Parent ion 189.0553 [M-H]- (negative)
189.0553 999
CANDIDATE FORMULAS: C11H10O3 (-2.2 ppm), C6H11ClN4O (+2.3 ppm), C5H11N4O2P (+3.2 ppm), C6H10F4O2 (+4.7 ppm); 5 CHNOPSFCl formulas within 5 ppm
FORMULA: C11H10O3
INSTRUMENT: Orbitrap ID-X
COLLISION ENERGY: 20% (normalized)
